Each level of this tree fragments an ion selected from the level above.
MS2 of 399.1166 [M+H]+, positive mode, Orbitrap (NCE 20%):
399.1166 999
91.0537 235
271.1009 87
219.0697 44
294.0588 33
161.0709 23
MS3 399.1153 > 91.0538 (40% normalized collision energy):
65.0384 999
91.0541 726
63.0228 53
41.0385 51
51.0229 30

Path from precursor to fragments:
C17H19N8S2+ -(C10H12N8S2)-> C7H7+
formula	C17H18N8S2
smiles	Cc1cc(C)n2nc(SCc3nnc(SCc4ccccc4)n3N)nc2n1
